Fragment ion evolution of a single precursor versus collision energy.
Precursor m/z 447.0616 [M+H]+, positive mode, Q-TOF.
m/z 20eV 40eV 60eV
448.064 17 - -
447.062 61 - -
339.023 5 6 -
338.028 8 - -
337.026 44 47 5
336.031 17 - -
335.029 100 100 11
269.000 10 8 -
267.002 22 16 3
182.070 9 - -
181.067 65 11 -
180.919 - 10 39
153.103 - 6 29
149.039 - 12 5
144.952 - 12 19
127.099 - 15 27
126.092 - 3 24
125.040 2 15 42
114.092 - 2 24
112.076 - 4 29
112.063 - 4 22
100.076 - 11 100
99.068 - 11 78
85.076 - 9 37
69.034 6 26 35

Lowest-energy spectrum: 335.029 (C12H16ClN2O3S2+) on top. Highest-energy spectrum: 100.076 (C5H10NO+) on top.
Question: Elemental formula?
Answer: C18H20ClFN2O4S2
Question: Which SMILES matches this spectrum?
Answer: C(=O)(CCCOc1ccc(F)cc1)N1CCN(S(=O)(=O)c2ccc(Cl)s2)CC1
